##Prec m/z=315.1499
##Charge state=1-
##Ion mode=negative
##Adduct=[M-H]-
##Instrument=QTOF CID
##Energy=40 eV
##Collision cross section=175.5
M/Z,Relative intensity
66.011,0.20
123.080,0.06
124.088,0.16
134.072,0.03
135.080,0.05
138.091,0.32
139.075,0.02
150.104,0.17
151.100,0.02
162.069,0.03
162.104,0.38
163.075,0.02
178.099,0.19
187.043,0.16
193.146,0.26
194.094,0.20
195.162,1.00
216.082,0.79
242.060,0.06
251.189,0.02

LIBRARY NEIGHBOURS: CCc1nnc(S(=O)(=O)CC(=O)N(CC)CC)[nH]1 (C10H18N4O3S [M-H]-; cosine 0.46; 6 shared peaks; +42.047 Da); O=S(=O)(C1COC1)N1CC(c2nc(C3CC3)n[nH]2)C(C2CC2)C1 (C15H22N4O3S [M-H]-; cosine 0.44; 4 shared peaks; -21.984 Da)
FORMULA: C13H24N4O3S
FRAGMENTS: 242.060 C9H12N3O3S-, 216.082 C8H14N3O2S-, 124.088 C6H10N3-, 66.011 C2N3-
SMILES: CC(C)CNC(=O)C(C)S(=O)(=O)c1nc(C(C)(C)C)n[nH]1
NAME: 2-[(3-tert-butyl-1H-1,2,4-triazol-5-yl)sulfonyl]-N-(2-methylpropyl)propanamide
